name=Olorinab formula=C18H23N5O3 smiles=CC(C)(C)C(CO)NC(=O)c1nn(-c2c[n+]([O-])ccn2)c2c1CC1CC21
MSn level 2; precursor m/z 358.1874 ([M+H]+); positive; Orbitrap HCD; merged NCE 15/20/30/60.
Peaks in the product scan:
strong (>30%): 100.1119 [C6H14N+] 195.0667 [C11H7N4+] 259.0830 358.1873 [C18H24N5O3+]
medium (5-30%): 45.0334 [C2H5O+] 55.0541 [C4H7+] 68.0367 [C3H4N2+] 118.0524 [C7H6N2+] 169.0636 [C10H7N3+] 170.0716 [C10H8N3+] 183.0667 [C10H7N4+] 196.0746 241.0728 [C12H9N4O2+] 242.0805 258.0988 [C12H12N5O2+] 340.1769 [C18H22N5O2+]
